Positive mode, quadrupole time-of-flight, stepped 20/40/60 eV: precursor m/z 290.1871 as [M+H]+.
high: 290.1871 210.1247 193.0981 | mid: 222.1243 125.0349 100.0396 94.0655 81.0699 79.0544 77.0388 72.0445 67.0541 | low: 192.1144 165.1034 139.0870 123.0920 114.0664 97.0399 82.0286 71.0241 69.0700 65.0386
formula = C16H23N3O2
smiles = O=C(CCc1nnc(C2CCCC2)o1)N1CCC12CCC2
